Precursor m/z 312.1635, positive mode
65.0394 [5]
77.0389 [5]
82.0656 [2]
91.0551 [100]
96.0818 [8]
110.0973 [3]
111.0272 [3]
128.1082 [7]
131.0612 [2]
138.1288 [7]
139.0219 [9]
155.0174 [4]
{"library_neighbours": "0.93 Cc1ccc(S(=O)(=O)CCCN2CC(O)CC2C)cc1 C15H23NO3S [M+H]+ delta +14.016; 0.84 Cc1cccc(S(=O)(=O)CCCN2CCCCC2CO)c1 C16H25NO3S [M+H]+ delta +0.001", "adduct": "[M+H]+", "neutral_mass": "311.1555", "formula": "C16H25NO3S", "fragments": "155.0174 C7H7O2S+; 139.0219 C7H7OS+; 138.1288 C9H16N+; 128.1082 C7H14NO+; 96.0818 C6H10N+; 91.0551 C7H7+; 77.0389 C6H5+; 65.0394 C5H5+", "diagnostic_ions": "77.0389 = phenyl", "smiles": "Cc1ccc(S(=O)(=O)CCCN2CCC(C)C(O)C2)cc1", "instrument": "Bruker timsTOF Pro 2", "collision_energy": "60 eV", "ccs": "172.5"}
